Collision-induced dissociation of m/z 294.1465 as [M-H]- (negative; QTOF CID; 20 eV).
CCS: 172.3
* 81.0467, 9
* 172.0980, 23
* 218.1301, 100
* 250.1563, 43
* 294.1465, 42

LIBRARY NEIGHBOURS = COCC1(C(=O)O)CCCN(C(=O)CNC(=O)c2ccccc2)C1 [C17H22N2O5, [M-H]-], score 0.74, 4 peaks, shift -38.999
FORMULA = C14H21N3O4
FRAGMENTS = 250.1563 C13H20N3O2-; 218.1301 C12H16N3O-; 172.0980 C8H14NO3-; 81.0467 C4H5N2-
GROUPS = carboxylic acid; amide; methoxy; piperidine; pyrazole
SMILES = C1(COC)(C(=O)O)CCCN(C(=O)Cn2cc(C)cn2)C1
